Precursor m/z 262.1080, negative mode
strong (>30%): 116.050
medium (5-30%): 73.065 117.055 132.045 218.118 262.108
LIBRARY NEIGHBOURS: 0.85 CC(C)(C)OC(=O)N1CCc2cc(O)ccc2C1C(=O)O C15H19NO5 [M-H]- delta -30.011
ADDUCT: [M-H]-
NEUTRAL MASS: 263.1158
FORMULA: C14H17NO4
SMILES: C1(C(=O)O)c2ccccc2CN1C(=O)OC(C)(C)C
INSTRUMENT: Orbitrap ID-X
COLLISION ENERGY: NCE 15
